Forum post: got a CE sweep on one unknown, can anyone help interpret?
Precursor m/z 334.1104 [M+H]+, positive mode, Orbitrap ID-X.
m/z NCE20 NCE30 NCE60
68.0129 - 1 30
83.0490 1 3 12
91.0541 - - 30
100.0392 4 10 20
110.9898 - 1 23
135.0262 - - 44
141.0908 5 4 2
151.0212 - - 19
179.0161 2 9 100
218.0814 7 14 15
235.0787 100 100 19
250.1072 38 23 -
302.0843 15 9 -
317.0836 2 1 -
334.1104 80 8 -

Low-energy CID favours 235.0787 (C13H15O2S+), whereas high-energy CID favours 179.0161 (C9H7O2S+).
What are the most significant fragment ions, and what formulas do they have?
302.0843 C16H16NO3S+; 250.1072 C13H16NO4+; 235.0787 C13H15O2S+; 218.0814 C12H12NO3+; 179.0161 C9H7O2S+; 151.0212 C8H7OS+; 135.0262 C8H7S+; 100.0392 C4H6NO2+
Give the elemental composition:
C17H19NO4S
Putative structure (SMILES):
COC(=O)C1=C(N)OC2=C(C(=O)CC(C)(C)C2)C1c1cccs1
State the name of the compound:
methyl 2-amino-7,7-dimethyl-5-oxo-4-(thiophen-2-yl)-5,6,7,8-tetrahydro-4H-chromene-3-carboxylate
